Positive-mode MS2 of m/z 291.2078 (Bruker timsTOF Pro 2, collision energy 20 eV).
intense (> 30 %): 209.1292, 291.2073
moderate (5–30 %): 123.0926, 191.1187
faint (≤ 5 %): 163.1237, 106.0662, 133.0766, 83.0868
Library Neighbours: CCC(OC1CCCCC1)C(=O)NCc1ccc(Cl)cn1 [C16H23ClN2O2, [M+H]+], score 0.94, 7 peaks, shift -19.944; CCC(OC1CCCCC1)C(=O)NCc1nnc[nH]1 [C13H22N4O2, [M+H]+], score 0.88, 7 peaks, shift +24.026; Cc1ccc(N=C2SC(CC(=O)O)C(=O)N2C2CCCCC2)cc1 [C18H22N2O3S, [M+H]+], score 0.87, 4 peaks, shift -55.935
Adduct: [M+H]+
Formula: C17H26N2O2
Groups: amide; pyridine
Smiles: C1CCCC(OC(CC)C(=O)NCc2ncccc2C)C1
